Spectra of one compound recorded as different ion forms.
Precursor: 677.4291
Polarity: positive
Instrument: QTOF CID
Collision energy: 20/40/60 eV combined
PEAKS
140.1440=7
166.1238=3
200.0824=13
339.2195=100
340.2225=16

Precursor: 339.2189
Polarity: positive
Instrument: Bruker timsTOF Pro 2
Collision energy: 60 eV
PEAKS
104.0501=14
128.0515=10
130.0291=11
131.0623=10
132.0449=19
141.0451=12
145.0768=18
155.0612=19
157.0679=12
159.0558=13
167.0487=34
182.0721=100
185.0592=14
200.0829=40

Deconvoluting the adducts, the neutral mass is 338.2109 from 677.4291 as [2M+H]+; 338.2116 from 339.2189 as [M+H]+.
{"formula": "C20H26N4O", "fragments": "from the [2M+H]+ precursor, 339.2195 C20H27N4O+; 200.0824 C11H10N3O+; 166.1238 C10H16NO+; 140.1440 C9H18N+", "smiles": "Cn1cc(NC(=O)N2CCC3(CCCCC3)C2)c(-c2ccccc2)n1"}
